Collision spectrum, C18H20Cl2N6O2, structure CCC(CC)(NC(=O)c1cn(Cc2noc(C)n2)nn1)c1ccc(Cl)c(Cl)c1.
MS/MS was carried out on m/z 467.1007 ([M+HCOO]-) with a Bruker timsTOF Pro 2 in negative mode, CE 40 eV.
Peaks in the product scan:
325.0626/100,83.0250/22,94.0408/9,326.0734/5,260.0463/3,136.0515/3,164.0804/2,296.0233/2,351.0781/2
